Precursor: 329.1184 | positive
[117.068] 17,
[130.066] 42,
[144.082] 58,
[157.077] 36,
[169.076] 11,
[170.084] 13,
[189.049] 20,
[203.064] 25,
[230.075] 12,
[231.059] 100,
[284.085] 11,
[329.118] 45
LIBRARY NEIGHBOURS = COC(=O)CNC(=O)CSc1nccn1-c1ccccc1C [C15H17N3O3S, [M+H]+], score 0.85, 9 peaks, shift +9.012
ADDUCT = [M+H]+
FORMULA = C15H16N6OS
GROUPS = amide; thioether; benzene ring; imidazole
SMILES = Cc1ccccc1-n1ccnc1SCC(=O)NCc1c[nH]nn1
NAME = 2-{[1-(2-methylphenyl)-1H-imidazol-2-yl]sulfanyl}-N-[(1H-1,2,3-triazol-4-yl)methyl]acetamide
INSTRUMENT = Bruker timsTOF Pro 2
COLLISION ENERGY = stepped 20/40/60 eV
CCS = 179.8
